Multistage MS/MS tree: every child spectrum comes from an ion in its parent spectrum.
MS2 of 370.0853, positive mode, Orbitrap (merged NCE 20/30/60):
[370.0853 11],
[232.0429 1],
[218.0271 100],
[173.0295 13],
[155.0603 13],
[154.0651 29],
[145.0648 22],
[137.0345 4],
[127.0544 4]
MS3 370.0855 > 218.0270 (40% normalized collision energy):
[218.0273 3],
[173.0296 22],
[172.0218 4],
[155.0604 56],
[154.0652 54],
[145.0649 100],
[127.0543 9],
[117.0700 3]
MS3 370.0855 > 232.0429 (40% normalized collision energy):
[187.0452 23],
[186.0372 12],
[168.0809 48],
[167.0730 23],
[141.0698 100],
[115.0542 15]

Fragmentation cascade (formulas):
C18H16N3O4S+ -(C7H8N2O2)-> C11H8NO2S+
ADDUCT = [M+H]+
FORMULA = C18H15N3O4S
SMILES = COc1ncccc1NC(=O)CN1c2cccc3cccc(c23)S1(=O)=O
